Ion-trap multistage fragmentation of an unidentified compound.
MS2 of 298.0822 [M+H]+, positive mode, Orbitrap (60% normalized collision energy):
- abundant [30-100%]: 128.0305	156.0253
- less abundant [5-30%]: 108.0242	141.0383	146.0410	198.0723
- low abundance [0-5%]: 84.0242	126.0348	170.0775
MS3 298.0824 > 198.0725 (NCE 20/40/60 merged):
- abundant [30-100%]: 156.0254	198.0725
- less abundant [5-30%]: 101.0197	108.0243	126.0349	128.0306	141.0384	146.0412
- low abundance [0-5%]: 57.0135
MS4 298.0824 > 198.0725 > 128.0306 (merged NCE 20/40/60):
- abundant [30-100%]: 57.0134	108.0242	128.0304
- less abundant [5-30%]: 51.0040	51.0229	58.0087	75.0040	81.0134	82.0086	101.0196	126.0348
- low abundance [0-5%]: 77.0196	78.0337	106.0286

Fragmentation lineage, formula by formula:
C13H14F2N3OS+ -(C3H4N2S)-> C10H10F2NO+ -(C4H6O)-> C6H4F2N+
Formula	C13H13F2N3OS
Smiles	CCCNc1c(F)cc(C(=O)Nc2nccs2)cc1F
